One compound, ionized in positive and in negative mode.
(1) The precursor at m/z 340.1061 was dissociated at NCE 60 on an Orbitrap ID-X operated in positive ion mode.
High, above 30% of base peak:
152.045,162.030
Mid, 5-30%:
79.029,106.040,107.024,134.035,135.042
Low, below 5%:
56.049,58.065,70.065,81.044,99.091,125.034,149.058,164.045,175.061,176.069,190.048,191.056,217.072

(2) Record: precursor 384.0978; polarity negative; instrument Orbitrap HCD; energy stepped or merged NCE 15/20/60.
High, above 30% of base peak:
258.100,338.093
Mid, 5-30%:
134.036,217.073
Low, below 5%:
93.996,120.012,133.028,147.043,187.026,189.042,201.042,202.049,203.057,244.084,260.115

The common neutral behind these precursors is 339.0988 from 340.1061 as [M+H]+; 339.0996 from 384.0978 as [M+HCOO]-.
Formula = C13H17N5O4S
Fragments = from the [M+H]+ precursor, 162.030 C7H4N3O2+; 135.042 C6H5N3O+; 134.035 C6H4N3O+; 106.040 C5H4N3+
Smiles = CC1CN(C(=O)c2cnc3[nH]c(=O)[nH]c3c2)CCN1S(C)(=O)=O
